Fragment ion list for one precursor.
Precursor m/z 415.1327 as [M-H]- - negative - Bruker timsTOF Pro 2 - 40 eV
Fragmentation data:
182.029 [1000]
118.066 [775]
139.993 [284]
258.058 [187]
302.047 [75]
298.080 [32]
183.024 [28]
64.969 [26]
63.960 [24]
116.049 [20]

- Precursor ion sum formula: C21H23N2O5S-
- What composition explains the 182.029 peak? C8H8NO2S-
- Proposed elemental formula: C21H24N2O5S
- What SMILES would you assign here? CC(C)(C)NC(=O)COC(=O)c1cccc(S(=O)(=O)N2CCc3ccccc32)c1
- Annotated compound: (tert-butylcarbamoyl)methyl 3-(2,3-dihydro-1H-indole-1-sulfonyl)benzoate
